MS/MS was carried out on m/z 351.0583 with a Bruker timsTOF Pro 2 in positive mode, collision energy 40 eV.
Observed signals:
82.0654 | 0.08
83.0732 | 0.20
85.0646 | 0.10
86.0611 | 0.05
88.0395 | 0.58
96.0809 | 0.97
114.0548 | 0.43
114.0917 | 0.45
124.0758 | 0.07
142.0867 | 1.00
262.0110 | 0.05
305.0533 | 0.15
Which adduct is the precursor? [M+H]+. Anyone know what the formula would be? C13H16ClFN2O4S. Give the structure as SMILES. O=C(O)CN1CCC(NS(=O)(=O)c2cc(F)cc(Cl)c2)CC1.
